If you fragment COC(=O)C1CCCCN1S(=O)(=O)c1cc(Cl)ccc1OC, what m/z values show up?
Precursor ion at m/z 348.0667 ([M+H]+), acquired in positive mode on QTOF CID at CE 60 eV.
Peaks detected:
111.000(999) = C6H4Cl+
77.039(496) = C6H5+
75.023(180) = C6H3+
125.987(178)
84.081(81) = C5H10N+
94.042(78)
113.015(73) = C6H6Cl+
93.034(63) = C6H5O+
74.015(51) = C6H2+
139.006(46)
129.010(40) = C6H6ClO+
157.006(26)
97.992(25)
82.065(23) = C5H8N+
CCS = 169.5
